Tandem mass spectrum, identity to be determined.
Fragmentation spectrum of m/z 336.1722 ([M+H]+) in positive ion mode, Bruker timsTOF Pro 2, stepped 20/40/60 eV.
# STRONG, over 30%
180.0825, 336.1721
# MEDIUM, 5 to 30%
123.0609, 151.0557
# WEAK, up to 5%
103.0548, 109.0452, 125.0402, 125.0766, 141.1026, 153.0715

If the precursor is [M+H]+, then M = 336.1722 - 1.0073 = 335.1649 Da.
There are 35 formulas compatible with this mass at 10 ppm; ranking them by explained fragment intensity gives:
C17H22FN3O3 +1.2 ppm, 100%
C10H19F2N9O2 +5.8 ppm, 100%
C15H19F2N7 -6.2 ppm, 100%
C15H21F4N3O +8.5 ppm, 100%
C13H18FN9O +9.2 ppm, 100%
Fragment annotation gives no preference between C17H22FN3O3 and C15H19F2N7; C17H22FN3O3 is the formula (+1.2 ppm, RDBE 8).
Fragment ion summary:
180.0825 C10H11FNO+, loss of C7H12N2O2
153.0715 C9H10FO+, loss of C8H13N3O2
151.0557 C9H8FO+, loss of C8H15N3O2
123.0609 C8H8F+, loss of C9H15N3O3
Annotated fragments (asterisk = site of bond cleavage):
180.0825 *CN1CCOc2cccc(F)c2C1
153.0715 *CCOc1cccc(F)c1C*
151.0557 *CCOc1cccc(F)c1C*
Identified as C1CC(C(N)=O)CN(C(=O)CN2CCOc3cccc(F)c3C2)C1 (molecular formula C17H22FN3O3).
